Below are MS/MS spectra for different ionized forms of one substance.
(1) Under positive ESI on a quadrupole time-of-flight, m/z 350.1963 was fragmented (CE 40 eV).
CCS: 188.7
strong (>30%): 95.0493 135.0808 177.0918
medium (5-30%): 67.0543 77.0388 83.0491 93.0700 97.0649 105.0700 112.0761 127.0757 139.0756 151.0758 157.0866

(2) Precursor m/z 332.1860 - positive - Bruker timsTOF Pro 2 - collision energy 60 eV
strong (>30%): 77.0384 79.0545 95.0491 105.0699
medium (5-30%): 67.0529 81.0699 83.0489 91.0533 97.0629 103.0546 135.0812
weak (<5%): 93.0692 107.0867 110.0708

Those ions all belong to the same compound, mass 349.1890 from 350.1963 as [M+H]+, 349.1893 from 332.1860 as [M+H-H2O]+.
What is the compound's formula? C19H27NO5
Assign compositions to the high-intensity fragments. from the [M+H-H2O]+ precursor, 135.0812 C9H11O+; 105.0699 C8H9+; 95.0491 C6H7O+; 79.0545 C6H7+; 77.0384 C6H5+
In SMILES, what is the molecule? Cc1ccc(C)c(OCCC(=O)NCC(C(=O)O)C2CCOCC2)c1
